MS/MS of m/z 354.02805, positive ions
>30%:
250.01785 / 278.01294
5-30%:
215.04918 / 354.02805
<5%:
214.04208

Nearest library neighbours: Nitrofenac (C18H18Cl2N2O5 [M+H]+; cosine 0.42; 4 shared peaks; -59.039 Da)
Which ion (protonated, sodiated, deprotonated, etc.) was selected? [M+H]+
Top-ranked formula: C16H13Cl2NO4
Annotate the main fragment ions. 278.01294 C14H10Cl2NO+; 250.01785 C13H10Cl2N+; 214.04208 C13H9ClN+
Sum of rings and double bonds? 10
Assign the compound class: Benzenoids > Benzene and substituted derivatives > Halobenzenes
Write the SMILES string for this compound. OC(=O)COC(=O)Cc1ccccc1Nc1c(Cl)cccc1Cl
So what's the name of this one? Aceclofenac
Instrument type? Orbitrap ID-X
Collision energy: NCE 15
